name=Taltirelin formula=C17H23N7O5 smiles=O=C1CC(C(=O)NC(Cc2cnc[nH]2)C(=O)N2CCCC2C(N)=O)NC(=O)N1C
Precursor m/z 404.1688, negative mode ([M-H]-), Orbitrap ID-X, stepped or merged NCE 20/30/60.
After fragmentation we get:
41.998(16) "CNO-"
108.056(35) "C5H6N3-"
113.072(44) "C5H9N2O-"
135.067(51)
136.051(35) "C6H6N3O-"
179.057(100) "C7H7N4O2-"
250.130(81) "C11H16N5O2-"
293.136(28) "C12H17N6O3-"
